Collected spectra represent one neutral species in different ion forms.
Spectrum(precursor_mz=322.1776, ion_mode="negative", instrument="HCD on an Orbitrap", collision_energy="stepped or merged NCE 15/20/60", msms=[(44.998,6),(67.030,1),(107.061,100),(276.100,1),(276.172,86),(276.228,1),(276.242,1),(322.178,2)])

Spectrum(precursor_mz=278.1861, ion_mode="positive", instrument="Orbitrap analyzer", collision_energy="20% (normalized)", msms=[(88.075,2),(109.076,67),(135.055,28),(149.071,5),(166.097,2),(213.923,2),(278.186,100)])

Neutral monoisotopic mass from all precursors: 277.1794 from 322.1776 as [M+HCOO]-; 277.1788 from 278.1861 as [M+H]+.
formula	C15H23N3O2
fragments	from the [M+H]+ precursor, 149.071 C8H9N2O+, 135.055 C7H7N2O+, 109.076 C6H9N2+
smiles	Cc1cc(NC(=O)NC2CC(C)(C)OC2(C)C)ccn1
